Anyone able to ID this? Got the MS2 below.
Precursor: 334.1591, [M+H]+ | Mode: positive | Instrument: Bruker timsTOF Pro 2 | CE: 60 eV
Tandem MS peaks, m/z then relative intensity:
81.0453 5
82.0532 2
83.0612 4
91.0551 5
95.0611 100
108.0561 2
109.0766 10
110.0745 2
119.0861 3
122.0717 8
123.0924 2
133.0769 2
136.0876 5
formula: C17H23N3O2S
groups: sulfonamide; benzene ring; imidazole
smiles: O=S(=O)(c1c(C)cc(C)cc1C)N(Cc1nccn1C)C1CC1
name: N-cyclopropyl-2,4,6-trimethyl-N-[(1-methyl-1H-imidazol-2-yl)methyl]benzene-1-sulfonamide
